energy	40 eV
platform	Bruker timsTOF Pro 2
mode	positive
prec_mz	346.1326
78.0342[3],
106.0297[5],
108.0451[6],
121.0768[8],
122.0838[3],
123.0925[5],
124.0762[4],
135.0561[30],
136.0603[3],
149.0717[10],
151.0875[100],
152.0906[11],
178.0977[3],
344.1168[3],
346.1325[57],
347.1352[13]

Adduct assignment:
[M+H]+
Possible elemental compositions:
C18H20ClN3O2 (+2.7 ppm), C10H25Cl2N7S (-4.6 ppm), C14H26Cl2FNO3 (-6.0 ppm), C8H24ClN9S2 (-9.1 ppm); 66 CHNOPSFCl formulas within 10 ppm
Which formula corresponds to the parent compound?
C18H20ClN3O2
Exercise: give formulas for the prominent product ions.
178.0977 C9H12N3O+; 151.0875 C8H11N2O+; 149.0717 C8H9N2O+; 135.0561 C7H7N2O+; 123.0925 C7H11N2+; 121.0768 C7H9N2+; 108.0451 C6H6NO+; 106.0297 C6H4NO+
Degrees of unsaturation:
10
Q: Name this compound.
5-[2-(4-chlorophenyl)morpholine-4-carbonyl]-N,N-dimethylpyridin-2-amine
Please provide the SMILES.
CN(C)c1ccc(C(=O)N2CCOC(c3ccc(Cl)cc3)C2)cn1
